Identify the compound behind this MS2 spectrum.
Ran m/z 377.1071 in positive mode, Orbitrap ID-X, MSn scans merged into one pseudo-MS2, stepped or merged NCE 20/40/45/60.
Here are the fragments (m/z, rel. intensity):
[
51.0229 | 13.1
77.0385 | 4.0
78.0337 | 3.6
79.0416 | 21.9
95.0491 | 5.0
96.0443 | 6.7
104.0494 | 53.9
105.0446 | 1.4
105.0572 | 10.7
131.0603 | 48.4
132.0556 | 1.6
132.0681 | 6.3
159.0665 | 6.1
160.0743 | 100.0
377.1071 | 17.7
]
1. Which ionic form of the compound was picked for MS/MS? [M+H]+
2. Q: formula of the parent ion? C20H17N4O2S+
3. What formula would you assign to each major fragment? 160.0743 C8H8N4+; 159.0665 C8H7N4+; 79.0416 C5H5N+; 78.0337 C5H4N+; 77.0385 C6H5+
4. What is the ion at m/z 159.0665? C8H7N4+
5. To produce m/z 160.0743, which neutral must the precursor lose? C12H9O2S
6. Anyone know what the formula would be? C20H16N4O2S
7. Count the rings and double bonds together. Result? 15
8. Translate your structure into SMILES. c1c(NS(=O)(=O)c2cccc(-c3ccccc3)c2)n[nH]c1-c1cccnc1
